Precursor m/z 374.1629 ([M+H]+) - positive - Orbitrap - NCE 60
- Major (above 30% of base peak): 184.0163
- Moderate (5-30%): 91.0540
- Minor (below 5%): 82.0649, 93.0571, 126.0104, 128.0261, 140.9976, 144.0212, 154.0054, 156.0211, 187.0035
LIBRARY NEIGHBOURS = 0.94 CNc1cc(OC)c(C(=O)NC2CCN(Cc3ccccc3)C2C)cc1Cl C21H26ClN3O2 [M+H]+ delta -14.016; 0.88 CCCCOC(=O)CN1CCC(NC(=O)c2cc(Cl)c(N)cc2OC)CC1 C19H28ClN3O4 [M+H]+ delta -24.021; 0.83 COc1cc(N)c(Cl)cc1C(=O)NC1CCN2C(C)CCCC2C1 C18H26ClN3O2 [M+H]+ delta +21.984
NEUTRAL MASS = 373.1557
CANDIDATE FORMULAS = C15H29F2NO3S2 (-0.2 ppm), C20H24ClN3O2 (-0.2 ppm), C16H22F3N5S (+2.2 ppm), C15H27ClF3N3S (-2.7 ppm), C14H24F4N3O2P (+3.7 ppm); 33 CHNOPSFCl formulas within 5 ppm
FORMULA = C20H24ClN3O2
DIAGNOSTIC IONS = 91.0540 = benzyl/tropylium
GROUPS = amide; methoxy; tertiary amine; aniline nitrogen; benzene ring; piperidine; aryl chloride
SMILES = COc1cc(N)c(Cl)cc1C(=O)NC1CCN(Cc2ccccc2)CC1
NAME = Clebopride
